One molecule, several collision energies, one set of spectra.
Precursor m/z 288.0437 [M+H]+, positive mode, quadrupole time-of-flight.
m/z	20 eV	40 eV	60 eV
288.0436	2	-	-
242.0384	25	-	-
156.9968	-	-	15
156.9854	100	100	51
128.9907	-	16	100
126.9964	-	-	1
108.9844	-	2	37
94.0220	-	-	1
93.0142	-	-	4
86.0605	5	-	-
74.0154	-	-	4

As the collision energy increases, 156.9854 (C7H3ClFO+) gives way to 128.9907 (C6H3ClF+) as the dominant ion.
Elemental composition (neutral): C12H11ClFNO4. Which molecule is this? 4-(4-chloro-2-fluorobenzoyl)morpholine-3-carboxylic acid. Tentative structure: O=C(c1ccc(Cl)cc1F)N1CCOCC1C(=O)O.
